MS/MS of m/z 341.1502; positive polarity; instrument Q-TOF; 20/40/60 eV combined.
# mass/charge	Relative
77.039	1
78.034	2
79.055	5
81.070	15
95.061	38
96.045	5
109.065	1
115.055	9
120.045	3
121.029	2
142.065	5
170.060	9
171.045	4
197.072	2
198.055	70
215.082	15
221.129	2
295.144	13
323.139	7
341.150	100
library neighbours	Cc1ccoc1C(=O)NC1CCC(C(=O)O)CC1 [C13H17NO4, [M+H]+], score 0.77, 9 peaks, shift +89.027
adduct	[M+H]+
neutral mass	340.1423
formula	C19H20N2O4
fragments	295.144 C18H19N2O2+; 215.082 C12H11N2O2+; 198.055 C12H8NO2+; 170.060 C11H8NO+; 81.070 C6H9+
groups	carboxylic acid; amide; benzene ring; pyridine
smiles	O=C(NC1CCC(C(=O)O)CC1)c1ccccc1Oc1cccnc1
name	4-[2-(pyridin-3-yloxy)benzamido]cyclohexane-1-carboxylic acid
